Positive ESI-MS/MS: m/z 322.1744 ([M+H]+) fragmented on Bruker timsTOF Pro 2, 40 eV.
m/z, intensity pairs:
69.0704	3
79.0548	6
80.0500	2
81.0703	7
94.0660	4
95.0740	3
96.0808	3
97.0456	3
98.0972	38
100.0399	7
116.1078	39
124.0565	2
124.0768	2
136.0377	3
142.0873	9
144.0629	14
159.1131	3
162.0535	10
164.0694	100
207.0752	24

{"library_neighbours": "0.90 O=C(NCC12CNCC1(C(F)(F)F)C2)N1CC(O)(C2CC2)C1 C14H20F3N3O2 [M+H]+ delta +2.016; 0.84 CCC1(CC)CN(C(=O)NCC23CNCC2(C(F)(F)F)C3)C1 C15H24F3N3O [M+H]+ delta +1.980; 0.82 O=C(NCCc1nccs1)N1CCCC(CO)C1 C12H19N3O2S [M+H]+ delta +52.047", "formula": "C14H22F3N3O2", "precursor_ion": "C14H23F3N3O2+", "fragments": "207.0752 C8H10F3N2O+, 164.0694 C9H10NO2+, 162.0535 C7H7F3N+, 142.0873 C7H12NO2+, 116.1078 C6H14NO+, 100.0399 C4H6NO2+, 98.0972 C6H12N+, 81.0703 C6H9+", "smiles": "CC(C)C1(O)CN(C(=O)NCC23CNCC2(C(F)(F)F)C3)C1"}
